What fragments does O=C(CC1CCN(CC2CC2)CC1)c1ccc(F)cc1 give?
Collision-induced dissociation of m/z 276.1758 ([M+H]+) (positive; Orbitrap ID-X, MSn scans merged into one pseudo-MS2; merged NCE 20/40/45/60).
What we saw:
44.0494   7,
55.0541   49,
74.0151   4,
75.0229   22,
82.0649   33,
113.0397   14,
123.0240   27,
136.1120   22,
222.1291   13,
234.1291   4,
276.1761   100
